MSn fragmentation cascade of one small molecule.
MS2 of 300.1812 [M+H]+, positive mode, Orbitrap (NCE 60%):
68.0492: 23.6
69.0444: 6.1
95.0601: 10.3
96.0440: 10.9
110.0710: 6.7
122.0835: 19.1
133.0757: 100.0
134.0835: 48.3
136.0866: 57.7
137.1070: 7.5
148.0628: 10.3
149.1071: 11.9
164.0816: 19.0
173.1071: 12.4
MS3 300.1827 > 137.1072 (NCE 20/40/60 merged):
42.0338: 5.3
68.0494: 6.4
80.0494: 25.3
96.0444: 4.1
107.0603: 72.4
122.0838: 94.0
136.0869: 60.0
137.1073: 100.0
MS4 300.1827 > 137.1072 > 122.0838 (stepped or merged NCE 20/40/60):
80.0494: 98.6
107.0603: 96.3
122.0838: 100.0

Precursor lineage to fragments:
C16H22N5O+ -(C8H9N3O)-> C8H13N2+ -(CH3)-> C7H10N2+
{"formula": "C16H21N5O", "smiles": "Cc1nc2n(n1)CC(C(=O)Nc1ccccc1N(C)C)CC2"}
